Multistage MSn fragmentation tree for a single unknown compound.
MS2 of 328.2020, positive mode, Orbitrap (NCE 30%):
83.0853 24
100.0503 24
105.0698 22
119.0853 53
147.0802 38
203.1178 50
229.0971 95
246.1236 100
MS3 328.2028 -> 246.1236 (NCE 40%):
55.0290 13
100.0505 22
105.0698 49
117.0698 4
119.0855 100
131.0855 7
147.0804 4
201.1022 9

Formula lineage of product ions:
C19H26N3O2+ -(C6H10)-> C13H16N3O2+
- Adduct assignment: [M+H]+
- what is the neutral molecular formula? C19H25N3O2
- What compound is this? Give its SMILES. Cc1cccc(CCc2nc(CC(=O)NC3CCCCC3)no2)c1
